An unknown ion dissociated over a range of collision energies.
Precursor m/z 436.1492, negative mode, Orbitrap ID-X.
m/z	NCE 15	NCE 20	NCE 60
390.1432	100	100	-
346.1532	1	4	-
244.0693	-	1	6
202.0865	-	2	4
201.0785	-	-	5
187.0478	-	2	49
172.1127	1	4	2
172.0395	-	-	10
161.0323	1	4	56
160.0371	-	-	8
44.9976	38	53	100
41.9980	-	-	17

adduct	[M+HCOO]-
fragments	390.1432 C20H19F3N3O2-, 41.9980 CNO-
formula	C20H20F3N3O2
smiles	CCC(C(=O)N1CCN(c2ccnc(C(F)(F)F)c2)C(=O)C1)c1ccccc1
